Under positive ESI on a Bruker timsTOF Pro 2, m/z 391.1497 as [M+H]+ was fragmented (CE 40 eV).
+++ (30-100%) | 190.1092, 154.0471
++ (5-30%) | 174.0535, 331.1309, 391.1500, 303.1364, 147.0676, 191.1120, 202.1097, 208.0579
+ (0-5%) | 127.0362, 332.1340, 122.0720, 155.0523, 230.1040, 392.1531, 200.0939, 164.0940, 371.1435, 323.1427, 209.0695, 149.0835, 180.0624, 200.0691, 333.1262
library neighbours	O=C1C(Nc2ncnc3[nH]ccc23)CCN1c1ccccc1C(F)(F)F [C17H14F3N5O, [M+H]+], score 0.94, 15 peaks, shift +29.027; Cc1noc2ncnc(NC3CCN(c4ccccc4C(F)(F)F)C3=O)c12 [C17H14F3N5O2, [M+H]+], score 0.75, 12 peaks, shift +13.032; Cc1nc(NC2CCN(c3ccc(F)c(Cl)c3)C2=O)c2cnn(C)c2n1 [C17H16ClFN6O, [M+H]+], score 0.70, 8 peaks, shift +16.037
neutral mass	390.1416
formula	C18H17F3N6O
fragments	331.1309 C18H15N6O+, 190.1092 C9H12N5+, 174.0535 C8H7F3N+
name	3-({1,6-dimethyl-1H-pyrazolo[3,4-d]pyrimidin-4-yl}amino)-1-[2-(trifluoromethyl)phenyl]pyrrolidin-2-one
smiles	Cc1nc(NC2CCN(c3ccccc3C(F)(F)F)C2=O)c2cnn(C)c2n1
